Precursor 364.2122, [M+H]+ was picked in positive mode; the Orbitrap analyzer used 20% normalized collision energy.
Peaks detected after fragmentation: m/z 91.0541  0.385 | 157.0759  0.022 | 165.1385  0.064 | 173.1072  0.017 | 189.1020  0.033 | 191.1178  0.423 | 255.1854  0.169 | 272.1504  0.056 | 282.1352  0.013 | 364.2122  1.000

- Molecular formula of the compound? C21H25N5O
- SMILES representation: Cn1cc(C(=O)Nc2cnn(Cc3ccccc3)c2)c(C2CCCCC2)n1
